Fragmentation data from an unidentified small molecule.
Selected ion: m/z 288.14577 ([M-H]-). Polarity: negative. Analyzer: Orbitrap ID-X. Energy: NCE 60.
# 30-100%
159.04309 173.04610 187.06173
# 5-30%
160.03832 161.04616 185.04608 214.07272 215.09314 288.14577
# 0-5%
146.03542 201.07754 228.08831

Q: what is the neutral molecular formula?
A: C14H19N5O2
Q: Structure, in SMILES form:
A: COCCN1CCN(c2nccc3c(=O)[nH]cnc23)CC1
